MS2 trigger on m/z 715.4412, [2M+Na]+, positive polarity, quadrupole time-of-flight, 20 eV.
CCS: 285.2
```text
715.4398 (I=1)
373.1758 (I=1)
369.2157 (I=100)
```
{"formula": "C20H30N2O3", "fragments": "369.2157 C20H30N2NaO3+"}
